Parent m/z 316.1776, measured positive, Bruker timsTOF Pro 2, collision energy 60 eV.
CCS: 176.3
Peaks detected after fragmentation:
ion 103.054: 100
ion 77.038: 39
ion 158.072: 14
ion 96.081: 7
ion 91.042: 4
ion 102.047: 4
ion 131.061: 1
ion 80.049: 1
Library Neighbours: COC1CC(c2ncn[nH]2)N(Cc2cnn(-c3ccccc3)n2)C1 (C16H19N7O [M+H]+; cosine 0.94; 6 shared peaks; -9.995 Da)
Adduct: [M+H]+
Candidate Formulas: C16H21N5O2 (+2.5 ppm), C10H23F2N5O4 (-4.7 ppm), C13H25N5O2S (-8.2 ppm); 23 CHNOPSFCl formulas within 10 ppm
Formula: C16H21N5O2
Precursor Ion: C16H22N5O2+
Groups: amide, alcohol, tertiary amine, benzene ring, piperidine
Name: 2-{3-hydroxy-1-[(2-phenyl-2H-1,2,3-triazol-4-yl)methyl]piperidin-3-yl}acetamide
Smiles: NC(=O)CC1(O)CCCN(Cc2cnn(-c3ccccc3)n2)C1
